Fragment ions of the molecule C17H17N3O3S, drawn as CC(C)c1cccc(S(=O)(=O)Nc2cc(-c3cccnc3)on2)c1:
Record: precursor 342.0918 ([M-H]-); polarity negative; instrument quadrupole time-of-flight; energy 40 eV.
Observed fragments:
(63.9635 : 3) <O2S->
(117.0456 : 16) <C7H5N2->
(119.0862 : 34) <C9H11->
(135.0813 : 13)
(167.0536 : 5) <C9H11OS->
(183.0488 : 100) <C9H11O2S->
(342.0917 : 6) <C17H16N3O3S->
